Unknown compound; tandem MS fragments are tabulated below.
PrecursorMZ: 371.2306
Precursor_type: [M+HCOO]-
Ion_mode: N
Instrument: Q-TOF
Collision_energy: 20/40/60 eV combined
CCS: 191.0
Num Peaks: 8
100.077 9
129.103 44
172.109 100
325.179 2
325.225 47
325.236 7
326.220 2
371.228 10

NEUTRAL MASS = 326.2318
NEUTRAL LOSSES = CH2O2 (formic acid from the adduct) to 325.225
FORMULA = C16H30N4O3
RDBE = 4
GROUPS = amide, urea
SMILES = CC(C)NC(=O)CCNC(=O)NCCC(=O)N1CCCCCC1
NAME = 3-({[3-(azepan-1-yl)-3-oxopropyl]carbamoyl}amino)-N-(propan-2-yl)propanamide
